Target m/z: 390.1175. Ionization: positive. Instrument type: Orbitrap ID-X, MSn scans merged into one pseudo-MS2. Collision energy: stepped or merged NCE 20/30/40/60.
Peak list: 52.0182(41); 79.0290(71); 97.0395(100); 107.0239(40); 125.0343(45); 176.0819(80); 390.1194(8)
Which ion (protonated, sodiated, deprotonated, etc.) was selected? [M+H]+
Molecular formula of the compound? C18H14F3N5O2
Assign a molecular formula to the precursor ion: C18H15F3N5O2+
Which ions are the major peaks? 176.0819 C9H10N3O+; 107.0239 C5H3N2O+; 97.0395 C4H5N2O+; 79.0290 C4H3N2+; 52.0182 C3H2N+
Identify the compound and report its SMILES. O=C(c1cnccn1)N1CCCC1c1nc(-c2cccc(C(F)(F)F)c2)no1
Compound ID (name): 2-(2-{3-[3-(TRIFLUOROMETHYL)PHENYL]-1,2,4-OXADIAZOL-5-YL}PYRROLIDINE-1-CARBONYL)PYRAZINE
